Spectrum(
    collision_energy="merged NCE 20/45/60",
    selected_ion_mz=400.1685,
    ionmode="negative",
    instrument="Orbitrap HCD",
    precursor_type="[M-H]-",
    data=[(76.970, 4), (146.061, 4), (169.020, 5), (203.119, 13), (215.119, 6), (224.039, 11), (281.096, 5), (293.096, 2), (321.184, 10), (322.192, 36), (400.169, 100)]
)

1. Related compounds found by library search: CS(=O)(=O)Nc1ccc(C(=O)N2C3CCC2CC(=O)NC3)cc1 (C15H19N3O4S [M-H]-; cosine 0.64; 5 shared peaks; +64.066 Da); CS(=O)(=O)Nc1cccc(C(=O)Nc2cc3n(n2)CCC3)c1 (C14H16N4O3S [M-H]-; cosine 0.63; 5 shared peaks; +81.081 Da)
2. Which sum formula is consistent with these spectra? C21H27N3O3S
3. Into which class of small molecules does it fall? Organic oxygen compounds > Organooxygen compounds > Carbonyl compounds
4. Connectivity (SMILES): O=C(c1ccc(NS(C)(=O)=O)cc1)C1CCN(CCc2cccc(C)n2)CC1
